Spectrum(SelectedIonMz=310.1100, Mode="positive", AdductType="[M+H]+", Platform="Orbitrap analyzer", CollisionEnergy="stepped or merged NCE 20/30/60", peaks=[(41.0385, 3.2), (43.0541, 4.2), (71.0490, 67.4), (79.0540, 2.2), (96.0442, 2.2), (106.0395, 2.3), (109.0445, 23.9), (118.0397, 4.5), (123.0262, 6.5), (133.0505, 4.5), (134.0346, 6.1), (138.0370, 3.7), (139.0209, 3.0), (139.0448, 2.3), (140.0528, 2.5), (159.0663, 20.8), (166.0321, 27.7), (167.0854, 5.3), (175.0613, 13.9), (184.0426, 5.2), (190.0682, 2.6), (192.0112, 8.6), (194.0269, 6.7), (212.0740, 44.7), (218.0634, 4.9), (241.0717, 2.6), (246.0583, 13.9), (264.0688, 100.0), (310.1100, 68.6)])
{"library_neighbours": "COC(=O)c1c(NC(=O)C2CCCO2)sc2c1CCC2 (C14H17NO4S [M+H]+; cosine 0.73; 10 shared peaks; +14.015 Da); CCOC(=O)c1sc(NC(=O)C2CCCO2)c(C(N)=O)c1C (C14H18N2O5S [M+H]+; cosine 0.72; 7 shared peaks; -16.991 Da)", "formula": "C15H19NO4S", "groups": "ester, amide, thiophene", "smiles": "CCOC(=O)c1c(NC(=O)C2CCCO2)sc2c1CCC2"}
